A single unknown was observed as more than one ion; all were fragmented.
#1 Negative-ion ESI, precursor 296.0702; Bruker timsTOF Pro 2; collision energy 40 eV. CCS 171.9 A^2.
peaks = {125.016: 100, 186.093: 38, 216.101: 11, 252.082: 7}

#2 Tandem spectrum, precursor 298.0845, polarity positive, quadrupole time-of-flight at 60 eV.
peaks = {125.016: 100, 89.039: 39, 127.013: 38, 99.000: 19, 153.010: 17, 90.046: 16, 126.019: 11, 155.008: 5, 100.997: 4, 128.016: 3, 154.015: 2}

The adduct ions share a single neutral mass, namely 297.0775 from 296.0702 as [M-H]-, 297.0772 from 298.0845 as [M+H]+.
Formula: C14H16ClNO4
Fragments: from the [M+H]+ precursor, 153.010 C8H6ClO+; 125.016 C7H6Cl+; 90.046 C7H6+; 89.039 C7H5+
Smiles: Cc1cc(C(=O)NC2(C(=O)O)CCOCC2)ccc1Cl
